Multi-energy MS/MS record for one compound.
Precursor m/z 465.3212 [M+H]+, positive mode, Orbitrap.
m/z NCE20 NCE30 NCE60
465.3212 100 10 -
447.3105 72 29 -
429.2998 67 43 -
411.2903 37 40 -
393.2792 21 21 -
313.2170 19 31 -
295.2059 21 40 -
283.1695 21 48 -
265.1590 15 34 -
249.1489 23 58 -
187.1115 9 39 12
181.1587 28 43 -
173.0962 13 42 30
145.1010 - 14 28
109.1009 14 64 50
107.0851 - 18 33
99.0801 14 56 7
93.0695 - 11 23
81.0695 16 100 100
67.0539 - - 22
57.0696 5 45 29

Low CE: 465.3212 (C27H45O6+) most intense. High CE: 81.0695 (C6H9+) most intense.
Q: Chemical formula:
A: C27H44O6
Q: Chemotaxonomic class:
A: Lipids and lipid-like molecules / Steroids and steroid derivatives
Q: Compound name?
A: Ponasterone A
Q: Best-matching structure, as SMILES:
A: CC(C)CCC(O)C(C)(O)C1CCC2(O)C3=CC(=O)C4CC(O)C(O)CC4(C)C3CCC12C
